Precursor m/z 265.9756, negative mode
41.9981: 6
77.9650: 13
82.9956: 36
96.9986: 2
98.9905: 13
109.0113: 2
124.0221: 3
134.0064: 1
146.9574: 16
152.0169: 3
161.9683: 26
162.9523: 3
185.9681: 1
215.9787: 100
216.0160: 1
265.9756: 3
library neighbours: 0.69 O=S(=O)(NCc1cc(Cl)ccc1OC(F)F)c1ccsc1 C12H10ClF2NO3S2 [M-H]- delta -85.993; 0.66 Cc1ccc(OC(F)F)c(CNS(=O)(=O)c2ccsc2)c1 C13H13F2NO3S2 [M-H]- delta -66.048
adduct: [M-H]-
neutral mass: 266.9835
formula: C8H7F2NO3S2
groups: amide, sulfonamide, thiophene
smiles: O=C(NS(=O)(=O)c1cccs1)C1CC1(F)F
instrument: Orbitrap ID-X
collision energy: 45% (normalized)
